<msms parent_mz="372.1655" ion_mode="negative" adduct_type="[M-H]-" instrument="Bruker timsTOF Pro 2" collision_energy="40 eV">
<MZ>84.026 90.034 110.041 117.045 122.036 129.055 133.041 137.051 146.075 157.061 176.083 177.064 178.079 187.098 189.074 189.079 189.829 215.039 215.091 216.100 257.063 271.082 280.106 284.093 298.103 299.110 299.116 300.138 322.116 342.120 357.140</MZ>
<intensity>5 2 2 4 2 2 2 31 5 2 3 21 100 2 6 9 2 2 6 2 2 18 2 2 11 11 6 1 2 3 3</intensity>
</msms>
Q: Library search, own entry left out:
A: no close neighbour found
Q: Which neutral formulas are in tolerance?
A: C11H28N5O7P (+0.4 ppm), C16H22F3N5O2 (+0.6 ppm), C18H29ClFN3S (-7.2 ppm); 64 CHNOPSFCl formulas within 10 ppm
Q: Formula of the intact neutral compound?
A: C16H22F3N5O2
Q: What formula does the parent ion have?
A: C16H21F3N5O2-
Q: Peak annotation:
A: 271.082 C11H10F3N4O-; 177.064 C7H8F3N2-; 137.051 C7H6FN2-; 117.045 C7H5N2-
Q: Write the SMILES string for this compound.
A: FC(F)(F)Cn1nc(C)c(C(C)c2nc(C(C)(C)NC(C)=O)no2)c1C
